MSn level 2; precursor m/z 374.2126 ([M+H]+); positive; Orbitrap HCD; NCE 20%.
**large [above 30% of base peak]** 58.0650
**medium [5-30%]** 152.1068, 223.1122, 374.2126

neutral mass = 373.2042
formula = C25H27NO2
precursor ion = C25H28NO2+
rdbe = 13
class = Stilbenes
np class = Shikimates and Phenylpropanoids; Flavonoids; Chalcones
name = Endoxifen
smiles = CCC(=C(c1ccc(O)cc1)c1ccc(OCCNC)cc1)c1ccccc1
reported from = Homo sapiens
